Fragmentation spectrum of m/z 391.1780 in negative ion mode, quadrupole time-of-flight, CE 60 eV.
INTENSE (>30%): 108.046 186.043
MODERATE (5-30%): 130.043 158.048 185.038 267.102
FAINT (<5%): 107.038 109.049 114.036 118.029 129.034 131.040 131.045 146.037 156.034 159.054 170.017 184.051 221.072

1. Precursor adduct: [M-H]-
2. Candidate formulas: C22H24N4O3 (+1.1 ppm), C19H25FN4O4 (-1.8 ppm), C19H28ClF3N2O (+2.7 ppm), C20H31F3S2 (+8.5 ppm); 92 CHNOPSFCl formulas within 10 ppm
3. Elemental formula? C22H24N4O3
4. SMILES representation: COc1ccc(-c2n[nH]cc2C(=O)N2CCC(Oc3ccc(C)cn3)CC2)cc1
